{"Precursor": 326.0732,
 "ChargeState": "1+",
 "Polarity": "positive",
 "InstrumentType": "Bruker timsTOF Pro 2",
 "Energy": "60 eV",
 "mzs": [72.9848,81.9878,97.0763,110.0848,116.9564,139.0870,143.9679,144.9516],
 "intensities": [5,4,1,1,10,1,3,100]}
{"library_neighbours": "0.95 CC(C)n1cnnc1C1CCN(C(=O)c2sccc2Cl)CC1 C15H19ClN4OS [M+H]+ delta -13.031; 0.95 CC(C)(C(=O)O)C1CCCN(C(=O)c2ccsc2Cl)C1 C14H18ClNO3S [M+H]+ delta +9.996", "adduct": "[M+H]+", "candidate_formulas": "C14H16ClN3O2S (+2.3 ppm), C8H18ClF2N3O4S (-4.7 ppm), C10H14F3N5S2 (+5.1 ppm), C10H16ClN3O7 (-5.4 ppm); 82 CHNOPSFCl formulas within 10 ppm", "formula": "C14H16ClN3O2S", "smiles": "C1CN(C(=O)c2sccc2Cl)C(c2c(C)n[nH]c2C)CO1"}
